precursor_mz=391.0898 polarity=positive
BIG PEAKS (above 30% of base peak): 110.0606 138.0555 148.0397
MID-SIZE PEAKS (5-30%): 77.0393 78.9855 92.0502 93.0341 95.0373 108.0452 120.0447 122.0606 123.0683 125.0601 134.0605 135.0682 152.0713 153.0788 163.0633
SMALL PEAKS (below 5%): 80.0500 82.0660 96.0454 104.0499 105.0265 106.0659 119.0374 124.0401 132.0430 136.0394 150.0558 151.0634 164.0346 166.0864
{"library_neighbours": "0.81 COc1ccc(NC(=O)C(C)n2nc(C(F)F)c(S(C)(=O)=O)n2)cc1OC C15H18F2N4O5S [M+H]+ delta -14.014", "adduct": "[M+H]+", "formula": "C14H16F2N4O5S", "fragments": "148.0397 C8H6NO2+; 138.0555 C7H8NO2+; 134.0605 C8H8NO+; 125.0601 C7H9O2+; 122.0606 C7H8NO+; 120.0447 C7H6NO+; 110.0606 C6H8NO+; 78.9855 CH3O2S+", "smiles": "COc1ccc(NC(=O)Cn2nc(C(F)F)c(S(C)(=O)=O)n2)cc1OC", "instrument": "Bruker timsTOF Pro 2", "collision_energy": "60 eV"}
